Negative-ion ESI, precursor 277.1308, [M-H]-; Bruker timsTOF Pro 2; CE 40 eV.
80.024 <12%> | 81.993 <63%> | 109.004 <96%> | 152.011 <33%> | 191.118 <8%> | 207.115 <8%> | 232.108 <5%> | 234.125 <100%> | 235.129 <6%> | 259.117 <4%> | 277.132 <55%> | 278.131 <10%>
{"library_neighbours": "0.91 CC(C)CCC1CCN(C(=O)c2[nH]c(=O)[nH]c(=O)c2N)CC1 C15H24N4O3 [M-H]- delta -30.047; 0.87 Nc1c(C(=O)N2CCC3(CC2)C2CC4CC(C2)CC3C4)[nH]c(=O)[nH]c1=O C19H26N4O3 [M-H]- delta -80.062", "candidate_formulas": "C13H18N4O3 (+0.7 ppm), C8H19ClN8O (+3.7 ppm), C12H22O7 (+5.5 ppm); 13 CHNOPSFCl formulas within 10 ppm", "formula": "C13H18N4O3", "fragments": "234.125 C12H16N3O2-; 152.011 C5H2N3O3-; 109.004 C4HN2O2-", "smiles": "Nc1c(C(=O)N2CC3CCCCC3C2)[nH]c(=O)[nH]c1=O"}
